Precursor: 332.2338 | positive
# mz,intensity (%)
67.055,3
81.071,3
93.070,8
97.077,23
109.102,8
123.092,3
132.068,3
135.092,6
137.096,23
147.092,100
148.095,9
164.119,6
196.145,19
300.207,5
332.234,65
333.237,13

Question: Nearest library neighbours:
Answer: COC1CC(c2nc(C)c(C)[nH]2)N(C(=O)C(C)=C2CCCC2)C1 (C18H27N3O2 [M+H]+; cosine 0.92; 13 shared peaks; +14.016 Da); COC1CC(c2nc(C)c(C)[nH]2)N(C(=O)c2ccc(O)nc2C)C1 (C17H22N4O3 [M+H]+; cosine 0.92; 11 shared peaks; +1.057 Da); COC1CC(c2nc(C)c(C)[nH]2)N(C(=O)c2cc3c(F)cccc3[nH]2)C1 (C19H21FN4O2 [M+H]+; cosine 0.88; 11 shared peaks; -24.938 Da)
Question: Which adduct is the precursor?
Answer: [M+H]+
Question: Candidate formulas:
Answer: C12H29N9S (-0.4 ppm), C19H29N3O2 (+1.6 ppm), C14H29F4N3O (+5.6 ppm), C16H33N3O2S (-8.5 ppm); 13 CHNOPSFCl formulas within 10 ppm
Question: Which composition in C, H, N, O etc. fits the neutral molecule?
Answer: C19H29N3O2
Question: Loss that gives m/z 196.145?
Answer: C9H12O
Question: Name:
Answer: 1-[(2S,4R)-2-(4,5-dimethyl-1H-imidazol-2-yl)-4-methoxypyrrolidin-1-yl]-2-(4-methylcyclohexylidene)ethan-1-one
Question: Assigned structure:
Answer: COC1CC(c2nc(C)c(C)[nH]2)N(C(=O)C=C2CCC(C)CC2)C1
Question: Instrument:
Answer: Bruker timsTOF Pro 2
Question: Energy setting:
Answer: 20/40/60 eV combined
Question: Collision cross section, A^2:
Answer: 189.6
